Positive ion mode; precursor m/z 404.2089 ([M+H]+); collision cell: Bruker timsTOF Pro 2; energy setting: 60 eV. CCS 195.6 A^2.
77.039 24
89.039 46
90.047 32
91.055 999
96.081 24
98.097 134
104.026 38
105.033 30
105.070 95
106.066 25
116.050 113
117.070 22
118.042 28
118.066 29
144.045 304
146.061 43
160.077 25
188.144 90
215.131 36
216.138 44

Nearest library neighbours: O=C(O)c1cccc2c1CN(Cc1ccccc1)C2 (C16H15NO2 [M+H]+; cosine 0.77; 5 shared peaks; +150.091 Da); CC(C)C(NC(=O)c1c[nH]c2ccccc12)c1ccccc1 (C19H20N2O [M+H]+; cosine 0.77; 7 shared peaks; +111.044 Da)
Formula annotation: C23H25N5O2
Looking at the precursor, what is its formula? C23H26N5O2+
Annotate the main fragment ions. 188.144 C13H18N+; 144.045 C9H6NO+; 116.050 C8H6N+; 98.097 C6H12N+; 91.055 C7H7+
Which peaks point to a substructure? 105.033 = benzoyl, 91.055 = benzyl/tropylium
In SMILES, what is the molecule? c1(C(=O)NCc2ccc(C(=O)N3CCCCCC3)cc2)ccc(-n2ccnn2)cc1
